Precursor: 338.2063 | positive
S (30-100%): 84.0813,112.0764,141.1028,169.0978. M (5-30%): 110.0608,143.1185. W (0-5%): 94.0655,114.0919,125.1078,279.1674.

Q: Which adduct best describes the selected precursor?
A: [M+H]+
Q: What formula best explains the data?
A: C15H26F3N3O2
Q: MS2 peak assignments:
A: 169.0978 C8H13N2O2+; 143.1185 C7H15N2O+; 141.1028 C7H13N2O+; 112.0764 C6H10NO+; 84.0813 C5H10N+
Q: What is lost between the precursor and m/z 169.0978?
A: C7H14F3N
Q: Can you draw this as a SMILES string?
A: C(CC(C)(C)C)(NC(=O)N1CCCC(C(=O)NC)C1)C(F)(F)F
Q: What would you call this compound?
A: N3-methyl-N1-(1,1,1-trifluoro-4,4-dimethylpentan-2-yl)piperidine-1,3-dicarboxamide
Q: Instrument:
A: Bruker timsTOF Pro 2
Q: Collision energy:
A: 40 eV
Q: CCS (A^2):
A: 175.3
